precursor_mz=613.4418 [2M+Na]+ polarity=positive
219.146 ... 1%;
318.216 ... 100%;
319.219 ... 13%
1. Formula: C16H29N3O2
2. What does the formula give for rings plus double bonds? 4
3. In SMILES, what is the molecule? C1C(CC(=O)NCC2CC2)CCCN1C(=O)NCC(C)C
4. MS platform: Bruker timsTOF Pro 2
5. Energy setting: 20/40/60 eV combined
6. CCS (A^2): 250.1
